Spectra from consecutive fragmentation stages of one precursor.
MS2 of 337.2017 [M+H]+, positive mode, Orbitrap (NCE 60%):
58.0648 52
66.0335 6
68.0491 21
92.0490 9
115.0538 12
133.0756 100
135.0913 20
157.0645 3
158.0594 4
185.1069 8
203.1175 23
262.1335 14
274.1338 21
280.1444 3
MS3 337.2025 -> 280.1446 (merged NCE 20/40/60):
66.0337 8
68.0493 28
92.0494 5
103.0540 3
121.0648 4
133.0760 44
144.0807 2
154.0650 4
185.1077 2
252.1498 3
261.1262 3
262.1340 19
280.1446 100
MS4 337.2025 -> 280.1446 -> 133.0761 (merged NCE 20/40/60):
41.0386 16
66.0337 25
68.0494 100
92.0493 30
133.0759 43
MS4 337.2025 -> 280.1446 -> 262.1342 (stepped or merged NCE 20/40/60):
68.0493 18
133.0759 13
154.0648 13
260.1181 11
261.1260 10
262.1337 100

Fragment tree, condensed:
C20H25N4O+ -(C3H7N)-> C17H18N3O+ -(C9H9NO)-> C8H9N2+
C20H25N4O+ -(C3H7N)-> C17H18N3O+ -(H2O)-> C17H16N3+
MolecularFormula:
C20H24N4O
Structure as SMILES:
CCN1CCc2c(cccc2NC(=O)c2cc(C)nc(C3CC3)n2)C1
